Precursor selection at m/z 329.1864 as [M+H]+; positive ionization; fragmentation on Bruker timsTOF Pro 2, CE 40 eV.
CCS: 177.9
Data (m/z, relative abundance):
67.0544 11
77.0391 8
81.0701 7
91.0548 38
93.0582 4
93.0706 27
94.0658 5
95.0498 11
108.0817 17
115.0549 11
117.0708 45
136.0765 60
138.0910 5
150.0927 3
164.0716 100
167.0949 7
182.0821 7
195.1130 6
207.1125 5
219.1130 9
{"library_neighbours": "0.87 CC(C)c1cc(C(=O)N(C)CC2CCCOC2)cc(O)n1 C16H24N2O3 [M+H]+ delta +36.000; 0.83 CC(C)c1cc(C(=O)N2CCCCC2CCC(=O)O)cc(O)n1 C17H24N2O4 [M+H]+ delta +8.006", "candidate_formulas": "C10H26FN6O3P (+1.0 ppm), C19H24N2O3 (+1.3 ppm), C13H30Cl2N4O (-1.7 ppm), C9H25FN8O2S (-4.3 ppm), C13H26F2N2O5 (-5.7 ppm); 37 CHNOPSFCl formulas within 10 ppm", "formula": "C19H24N2O3", "fragments": "164.0716 C9H10NO2+; 136.0765 C8H10NO+; 117.0708 C9H9+; 93.0706 C7H9+; 91.0548 C7H7+", "diagnostic_ions": "91.0548 = benzyl/tropylium; 77.0391 = phenyl", "smiles": "CC(C)c1cc(C(=O)N(C)CC(O)Cc2ccccc2)cc(O)n1"}
